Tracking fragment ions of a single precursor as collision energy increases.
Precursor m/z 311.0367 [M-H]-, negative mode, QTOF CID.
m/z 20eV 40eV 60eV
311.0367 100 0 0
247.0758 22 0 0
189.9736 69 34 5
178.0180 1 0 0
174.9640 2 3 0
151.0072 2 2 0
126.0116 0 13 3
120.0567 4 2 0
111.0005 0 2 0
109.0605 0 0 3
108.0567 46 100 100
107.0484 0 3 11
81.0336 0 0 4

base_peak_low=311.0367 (C12H12ClN4O2S-); base_peak_high=108.0567 (C5H6N3-)
{"formula": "C12H13ClN4O2S", "smiles": "O=S(=O)(c1cccc(Cl)c1)N1CCCC1c1nc[nH]n1"}
